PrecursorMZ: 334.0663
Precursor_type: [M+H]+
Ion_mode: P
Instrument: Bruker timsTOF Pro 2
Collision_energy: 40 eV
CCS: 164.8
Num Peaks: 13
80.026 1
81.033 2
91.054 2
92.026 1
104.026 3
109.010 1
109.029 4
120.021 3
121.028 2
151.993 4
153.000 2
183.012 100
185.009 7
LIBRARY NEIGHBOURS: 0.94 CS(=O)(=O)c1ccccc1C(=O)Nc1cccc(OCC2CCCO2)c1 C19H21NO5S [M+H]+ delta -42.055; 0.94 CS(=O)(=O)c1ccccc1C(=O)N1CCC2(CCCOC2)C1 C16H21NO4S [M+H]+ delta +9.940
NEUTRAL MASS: 333.0583
CANDIDATE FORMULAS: C15H12FN3O3S (+2.1 ppm), C20H9F2NO2 (-3.3 ppm), C11H12FN3O8 (-5.5 ppm), C11H16Cl2F3N3O (-9.7 ppm); 86 CHNOPSFCl formulas within 10 ppm
FORMULA: C15H12FN3O3S
FRAGMENTS: 183.012 C8H7O3S+
SMILES: c1ccc(S(C)(=O)=O)c(C(=O)Nc2nc3c(F)cccc3[nH]2)c1
